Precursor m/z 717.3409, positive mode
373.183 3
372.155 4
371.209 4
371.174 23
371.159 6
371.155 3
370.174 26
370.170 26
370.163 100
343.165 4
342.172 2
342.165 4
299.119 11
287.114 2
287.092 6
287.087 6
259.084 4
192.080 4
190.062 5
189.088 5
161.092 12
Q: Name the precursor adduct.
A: [2M+Na]+
Q: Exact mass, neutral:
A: 347.1758
Q: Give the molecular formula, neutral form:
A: C17H22FN5O2
Q: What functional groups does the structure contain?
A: amide, methoxy, secondary amine, benzene ring, piperidine, aryl fluoride
Q: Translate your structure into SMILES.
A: COc1cccc(F)c1C(C)NC(=O)c1cn(C2CCNCC2)nn1
Q: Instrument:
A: Bruker timsTOF Pro 2
Q: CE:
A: 60 eV
Q: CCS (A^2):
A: 283.1
